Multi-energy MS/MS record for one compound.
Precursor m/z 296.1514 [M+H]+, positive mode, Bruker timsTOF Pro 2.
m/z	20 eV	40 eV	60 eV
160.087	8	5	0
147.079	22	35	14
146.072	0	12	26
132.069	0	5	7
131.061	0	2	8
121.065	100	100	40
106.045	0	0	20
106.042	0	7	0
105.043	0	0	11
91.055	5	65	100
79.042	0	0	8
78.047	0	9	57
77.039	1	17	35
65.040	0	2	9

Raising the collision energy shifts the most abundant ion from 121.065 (C8H9O+) to 91.055 (C7H7+).
FORMULA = C16H17N5O
SMILES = COc1cccc(CNc2cccc(-n3nnnc3C)c2)c1
